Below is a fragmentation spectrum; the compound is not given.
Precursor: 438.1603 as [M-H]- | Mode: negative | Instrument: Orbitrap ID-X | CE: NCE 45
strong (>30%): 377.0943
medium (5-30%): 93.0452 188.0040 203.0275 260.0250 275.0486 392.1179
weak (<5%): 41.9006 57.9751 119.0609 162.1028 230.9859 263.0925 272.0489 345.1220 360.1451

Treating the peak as [M-H]- leaves a neutral of 438.1603 + 1.0073 = 439.1676 Da.
Mass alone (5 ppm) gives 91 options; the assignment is C22H25N5O3S, error -0.5 ppm, RDBE 13.
Annotated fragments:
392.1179 C20H18N5O2S-, loss of ethanol (C2H6O)
275.0486 C13H11N2O3S-, loss of C9H13N3
272.0489 C13H10N3O2S-, loss of C9H14N2O
203.0275 C10H7N2OS-, loss of C12H17N3O2
93.0452 C5H5N2-, loss of C17H19N3O3S
57.9751 CNS-, loss of C21H24N4O3
Suggested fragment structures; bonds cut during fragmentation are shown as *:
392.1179 *C(=O)c1[nH]c2ccc(OC)cc2c1NC(=S)N1CCN(c2ccccn2)CC1
275.0486 *C(=S)Nc1c(C(=O)OCC)[nH]c2ccc(OC)cc12
203.0275 *C(=S)Nc1c(*)[nH]c2ccc(OC)cc12
93.0452 *N(*)c1ccccn1
Taken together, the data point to ETHYL 5-METHOXY-3-{[4-(PYRIDIN-2-YL)PIPERAZINE-1-CARBOTHIOYL]AMINO}-1H-INDOLE-2-CARBOXYLATE (C22H25N5O3S; c12cc(OC)ccc1[nH]c(C(=O)OCC)c2NC(=S)N1CCN(c2ccccn2)CC1).
Isomers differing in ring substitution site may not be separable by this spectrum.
